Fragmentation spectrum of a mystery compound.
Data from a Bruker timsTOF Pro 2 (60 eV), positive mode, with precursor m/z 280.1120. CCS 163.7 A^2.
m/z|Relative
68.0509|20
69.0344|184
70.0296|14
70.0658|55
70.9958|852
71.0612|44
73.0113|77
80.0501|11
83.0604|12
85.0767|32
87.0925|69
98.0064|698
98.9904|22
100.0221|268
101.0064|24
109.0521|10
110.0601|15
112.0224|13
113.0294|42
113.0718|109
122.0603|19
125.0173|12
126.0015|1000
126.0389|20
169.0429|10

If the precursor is [M+H]+, then M = 280.1120 - 1.0073 = 279.1047 Da.
10 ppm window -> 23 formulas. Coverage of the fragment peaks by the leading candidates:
C10H18FN3O3S -2.0 ppm, 99%
C13H17N3O2S +2.1 ppm, 99%
C11H22NO3PS -3.9 ppm, 91%
C12H22ClNO2S -4.5 ppm, 63%
C8H18ClN7S +5.1 ppm, 90%
Fragment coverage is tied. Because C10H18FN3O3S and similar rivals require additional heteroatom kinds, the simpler C13H17N3O2S is chosen (+2.1 ppm; RDBE 7).
Consistent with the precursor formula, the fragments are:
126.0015 C5H4NOS+, loss of C8H14N2O
113.0718 C5H9N2O+, loss of C8H9NOS
100.0221 C4H6NS+, loss of C9H12N2O2
98.0064 C4H4NS+, loss of C9H14N2O2
87.0925 C4H11N2+, loss of C9H7NO2S
70.0658 C4H8N+, loss of C9H10N2O2S
69.0344 C4H5O+, loss of C9H13N3OS
Observed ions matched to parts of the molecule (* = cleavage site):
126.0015 *C(=O)c1scnc1C
100.0221 *c1scnc1C
98.0064 *c1scnc1C
87.0925 *N1CCN(*)CC1
This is 1-cyclopropanecarbonyl-4-(4-methyl-1,3-thiazole-5-carbonyl)piperazine (C13H17N3O2S): Cc1ncsc1C(=O)N1CCN(C(=O)C2CC2)CC1
